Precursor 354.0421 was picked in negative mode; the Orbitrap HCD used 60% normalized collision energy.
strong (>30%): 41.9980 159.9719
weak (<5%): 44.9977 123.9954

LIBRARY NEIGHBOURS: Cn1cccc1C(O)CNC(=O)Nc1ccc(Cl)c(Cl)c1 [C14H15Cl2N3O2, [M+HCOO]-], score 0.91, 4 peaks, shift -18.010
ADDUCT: [M+HCOO]-
CANDIDATE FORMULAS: C14H13Cl2N3O (+1.1 ppm), C13H13ClN3O2P (+1.6 ppm), C11H9FN5O3P (+3.9 ppm); 37 CHNOPSFCl formulas within 5 ppm
FORMULA: C14H13Cl2N3O
SMILES: O=C(NCCc1ccncc1)Nc1ccc(Cl)c(Cl)c1
NAME: N-(3,4-dichlorophenyl)-N'-[2-(4-pyridinyl)ethyl]urea
